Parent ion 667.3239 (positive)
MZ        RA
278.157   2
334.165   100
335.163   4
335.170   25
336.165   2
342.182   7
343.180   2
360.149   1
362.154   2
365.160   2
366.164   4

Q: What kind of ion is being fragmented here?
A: [2M+H]+
Q: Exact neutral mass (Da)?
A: 333.1576
Q: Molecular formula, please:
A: C18H23NO5
Q: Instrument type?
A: Bruker timsTOF Pro 2
Q: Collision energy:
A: 20 eV
Q: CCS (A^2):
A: 256.6
